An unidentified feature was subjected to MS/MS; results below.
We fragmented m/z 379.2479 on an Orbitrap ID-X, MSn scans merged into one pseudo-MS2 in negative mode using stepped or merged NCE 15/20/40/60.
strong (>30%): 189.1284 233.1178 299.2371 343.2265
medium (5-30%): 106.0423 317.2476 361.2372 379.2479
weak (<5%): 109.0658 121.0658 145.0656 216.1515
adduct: [M-H]-
formula: C22H36O5
smiles: C(C)CCC(C)CC(O)C=CC1C(O)CC(=O)C1CCCCC=CC(=O)O
name: Limaprost
